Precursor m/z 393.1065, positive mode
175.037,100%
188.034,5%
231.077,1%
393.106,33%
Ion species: [M+H]+
Candidate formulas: C19H15F3N2O4 (+2.1 ppm), C14H26Cl2O8 (-3.2 ppm), C14H16N8O4S (-5.9 ppm); 185 CHNOPSFCl formulas within 10 ppm
Elemental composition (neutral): C19H15F3N2O4
The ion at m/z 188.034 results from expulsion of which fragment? C9H10F3NO
Best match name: N,2-dimethyl-1,3-dioxo-N-{[4-(trifluoromethoxy)phenyl]methyl}-2,3-dihydro-1H-isoindole-5-carboxamide
Identify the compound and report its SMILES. CN(Cc1ccc(OC(F)(F)F)cc1)C(=O)c1ccc2c(c1)C(=O)N(C)C2=O
Instrument: Bruker timsTOF Pro 2
Energy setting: 20 eV
CCS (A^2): 194.5
